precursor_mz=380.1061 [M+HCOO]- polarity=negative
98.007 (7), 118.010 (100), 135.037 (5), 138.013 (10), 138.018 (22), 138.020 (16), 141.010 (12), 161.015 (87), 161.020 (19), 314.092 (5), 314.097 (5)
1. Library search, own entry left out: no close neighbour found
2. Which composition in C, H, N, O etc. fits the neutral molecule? C16H15F2N3O3
3. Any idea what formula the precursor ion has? C17H16F2N3O5-
4. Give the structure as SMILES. N#Cc1cc(F)c(C(=O)N2CC3COCCC3(C(N)=O)C2)c(F)c1
5. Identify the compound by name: (3aR,7aR)-2-(4-cyano-2,6-difluorobenzoyl)-octahydropyrano[3,4-c]pyrrole-7a-carboxamide
6. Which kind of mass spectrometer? Bruker timsTOF Pro 2
7. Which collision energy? 60 eV
8. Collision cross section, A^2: 177.7
